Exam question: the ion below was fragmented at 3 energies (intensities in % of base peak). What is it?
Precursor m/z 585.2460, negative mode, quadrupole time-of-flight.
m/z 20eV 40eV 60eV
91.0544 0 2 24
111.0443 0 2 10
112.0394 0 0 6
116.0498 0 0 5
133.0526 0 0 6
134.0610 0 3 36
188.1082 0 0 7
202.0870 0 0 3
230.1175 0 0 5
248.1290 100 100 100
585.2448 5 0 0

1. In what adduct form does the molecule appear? [2M-H]-
2. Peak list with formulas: 248.1290 C14H18NO3-; 134.0610 C8H8NO-; 91.0544 C7H7-
3. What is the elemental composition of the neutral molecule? C15H19NO5
4. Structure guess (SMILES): N(C(=O)c1ccc(CC(=O)O)cc1)C1(CCO)CCOC1
